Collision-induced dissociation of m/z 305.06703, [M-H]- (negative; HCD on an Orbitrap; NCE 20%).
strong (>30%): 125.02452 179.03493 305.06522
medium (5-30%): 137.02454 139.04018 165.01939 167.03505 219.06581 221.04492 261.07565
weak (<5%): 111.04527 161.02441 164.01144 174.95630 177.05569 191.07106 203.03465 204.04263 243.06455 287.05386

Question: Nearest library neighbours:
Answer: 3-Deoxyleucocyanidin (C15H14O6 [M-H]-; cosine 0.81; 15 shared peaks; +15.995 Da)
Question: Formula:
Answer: C15H14O7
Question: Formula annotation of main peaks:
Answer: 179.03493 C9H7O4-, 165.01939 C8H5O4-, 125.02452 C6H5O3-
Question: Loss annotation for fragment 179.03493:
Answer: C6H6O3
Question: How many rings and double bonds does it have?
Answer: 9
Question: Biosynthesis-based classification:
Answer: Shikimates and Phenylpropanoids > Flavonoids
Question: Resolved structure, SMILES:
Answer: Oc1cc(O)c2c(c1)OC(c1cc(O)c(O)c(O)c1)C(O)C2
Question: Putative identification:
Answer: (+)-epigallocatechin
Question: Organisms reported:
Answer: Camellia sinensis, Vitis vinifera, Acacia mearnsii, Vicia faba and others
